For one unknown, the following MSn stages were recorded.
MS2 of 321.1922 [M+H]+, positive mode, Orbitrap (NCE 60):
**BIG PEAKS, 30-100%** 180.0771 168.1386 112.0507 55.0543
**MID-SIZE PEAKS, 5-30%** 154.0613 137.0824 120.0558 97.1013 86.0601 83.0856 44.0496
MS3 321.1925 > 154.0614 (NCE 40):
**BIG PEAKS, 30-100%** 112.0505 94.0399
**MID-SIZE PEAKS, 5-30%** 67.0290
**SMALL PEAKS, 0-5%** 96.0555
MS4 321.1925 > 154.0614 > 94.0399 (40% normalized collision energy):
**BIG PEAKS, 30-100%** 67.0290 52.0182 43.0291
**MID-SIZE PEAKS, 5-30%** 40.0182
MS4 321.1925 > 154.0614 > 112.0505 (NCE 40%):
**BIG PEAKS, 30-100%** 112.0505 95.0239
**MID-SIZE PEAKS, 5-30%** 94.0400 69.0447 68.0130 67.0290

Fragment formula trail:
C16H25N4O3+ -(C10H17NO)-> C6H8N3O2+ -(C2H4O2)-> C4H4N3+
C16H25N4O3+ -(C10H17NO)-> C6H8N3O2+ -(C2H2O)-> C4H6N3O+
FORMULA: C16H24N4O3
SMILES: O(C)C(=O)c1nccc(NCCNC(=O)CC2CCCCC2)n1
